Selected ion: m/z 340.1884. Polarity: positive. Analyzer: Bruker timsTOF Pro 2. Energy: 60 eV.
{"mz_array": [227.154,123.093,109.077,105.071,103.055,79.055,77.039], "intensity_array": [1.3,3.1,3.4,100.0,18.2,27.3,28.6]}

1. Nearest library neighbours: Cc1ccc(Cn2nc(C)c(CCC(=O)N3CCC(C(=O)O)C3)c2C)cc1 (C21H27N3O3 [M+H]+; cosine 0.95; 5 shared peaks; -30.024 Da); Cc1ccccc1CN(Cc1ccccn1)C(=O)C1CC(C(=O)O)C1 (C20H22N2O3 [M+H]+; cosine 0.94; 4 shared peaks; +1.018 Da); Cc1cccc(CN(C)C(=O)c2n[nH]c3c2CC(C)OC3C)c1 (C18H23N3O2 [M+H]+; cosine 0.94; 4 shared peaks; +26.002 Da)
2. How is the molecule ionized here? [M+H]+
3. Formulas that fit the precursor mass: C17H21N7O (+1.1 ppm), C16H25F4NO2 (-3.0 ppm), C15H26N5O2P (-3.8 ppm), C16H25N3O5 (+5.0 ppm); 33 CHNOPSFCl formulas within 10 ppm
4. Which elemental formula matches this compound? C17H21N7O
5. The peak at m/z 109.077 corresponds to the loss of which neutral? C11H13N5O
6. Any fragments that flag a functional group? 77.039 = phenyl
7. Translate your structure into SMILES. Cc1ccc(Cn2nc(C)c(CCC(=O)Nc3nnn[nH]3)c2C)cc1
